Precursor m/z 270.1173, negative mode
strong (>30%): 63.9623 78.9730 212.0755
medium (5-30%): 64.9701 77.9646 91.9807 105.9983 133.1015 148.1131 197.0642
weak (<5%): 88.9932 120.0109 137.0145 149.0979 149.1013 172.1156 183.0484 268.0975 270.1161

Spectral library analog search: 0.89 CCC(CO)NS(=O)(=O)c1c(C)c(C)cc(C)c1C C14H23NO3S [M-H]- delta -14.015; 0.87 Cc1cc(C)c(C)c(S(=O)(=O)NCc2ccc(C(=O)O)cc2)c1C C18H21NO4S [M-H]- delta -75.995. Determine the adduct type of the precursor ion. [M-H]-. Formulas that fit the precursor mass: C13H21NO3S (+1.3 ppm), C14H14FN5 (+4.6 ppm), C10H20ClF2N3O (-6.3 ppm), C9H21NO8 (-7.9 ppm); 16 CHNOPSFCl formulas within 10 ppm. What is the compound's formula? C13H21NO3S. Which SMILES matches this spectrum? C(NS(=O)(=O)c1c(C)c(C)cc(C)c1C)C(C)O. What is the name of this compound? N-(2-hydroxypropyl)-2,3,5,6-tetramethylbenzene-1-sulfonamide. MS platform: Bruker timsTOF Pro 2. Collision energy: 40 eV. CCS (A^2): 163.3.
